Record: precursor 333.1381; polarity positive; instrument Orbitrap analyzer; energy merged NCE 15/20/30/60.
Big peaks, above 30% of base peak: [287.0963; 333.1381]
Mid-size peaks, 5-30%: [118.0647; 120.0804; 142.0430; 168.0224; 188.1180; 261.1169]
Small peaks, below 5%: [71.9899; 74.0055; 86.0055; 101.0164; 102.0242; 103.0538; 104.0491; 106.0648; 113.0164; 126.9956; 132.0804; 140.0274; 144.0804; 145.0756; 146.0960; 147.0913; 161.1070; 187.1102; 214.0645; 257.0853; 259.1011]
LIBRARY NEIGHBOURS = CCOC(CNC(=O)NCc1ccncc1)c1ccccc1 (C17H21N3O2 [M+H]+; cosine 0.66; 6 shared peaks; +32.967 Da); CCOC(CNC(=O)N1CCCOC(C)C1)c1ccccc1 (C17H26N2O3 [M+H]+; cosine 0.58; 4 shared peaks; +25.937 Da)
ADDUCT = [M+H]+
NEUTRAL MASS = 332.1307
FORMULA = C16H20N4O2S
GROUPS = ester; aniline nitrogen; benzene ring; piperazine; thiazole
SMILES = CCOC(=O)c1sc(N2CCN(c3ccccc3)CC2)nc1N
